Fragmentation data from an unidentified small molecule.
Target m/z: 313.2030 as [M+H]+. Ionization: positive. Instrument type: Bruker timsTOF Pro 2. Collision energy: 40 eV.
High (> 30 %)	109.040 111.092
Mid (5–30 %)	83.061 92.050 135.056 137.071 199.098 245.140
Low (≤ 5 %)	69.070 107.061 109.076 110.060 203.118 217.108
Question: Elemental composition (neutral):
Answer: C18H24N4O
Question: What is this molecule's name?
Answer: N-[3-(cyclopentylamino)phenyl]-1-ethyl-3-methyl-1H-pyrazole-5-carboxamide
Question: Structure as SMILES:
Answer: O=C(Nc1cccc(NC2CCCC2)c1)c1cc(C)nn1CC
